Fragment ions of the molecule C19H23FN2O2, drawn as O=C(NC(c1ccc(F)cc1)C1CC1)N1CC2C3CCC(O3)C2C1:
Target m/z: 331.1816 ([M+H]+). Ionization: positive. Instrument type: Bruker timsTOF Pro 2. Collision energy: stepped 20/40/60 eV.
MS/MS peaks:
79.0543/6
95.0859/7
109.0452/74
122.0967/6
128.0620/3
129.0700/8
134.0530/10
140.1076/32
147.0606/6
149.0768/100
166.0870/16
331.1818/20
Collision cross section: 180.2
